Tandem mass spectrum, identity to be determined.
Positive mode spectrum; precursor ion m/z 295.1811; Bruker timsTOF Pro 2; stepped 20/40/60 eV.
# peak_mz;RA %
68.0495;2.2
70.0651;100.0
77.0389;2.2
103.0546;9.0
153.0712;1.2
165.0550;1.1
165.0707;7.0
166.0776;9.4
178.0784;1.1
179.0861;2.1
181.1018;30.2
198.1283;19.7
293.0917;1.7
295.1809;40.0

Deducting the [M+H]+ adduct from the precursor gives 295.1811 - 1.0073 = 294.1738 Da.
10 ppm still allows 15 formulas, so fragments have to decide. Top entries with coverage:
C19H22N2O +2.1 ppm, 93%
C9H20F2N8O +3.4 ppm, 88%
C12H19FN8 +7.3 ppm, 89%
Best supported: C19H22N2O, mass error +2.1 ppm, RDBE 10.
Reading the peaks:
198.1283 C14H16N+, loss of C5H7NO
181.1018 C14H13+, loss of C5H10N2O
166.0776 C13H10+, loss of C6H13N2O
165.0707 C13H9+, loss of C6H14N2O
103.0546 C8H7+, loss of C11H16N2O
70.0651 C4H8N+, loss of C15H15NO; pyrrolinium (proline/pyrrolidine immonium)
The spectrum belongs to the C19H22N2O compound O=C(NCC(c1ccccc1)c1ccccc1)C1CCCN1.
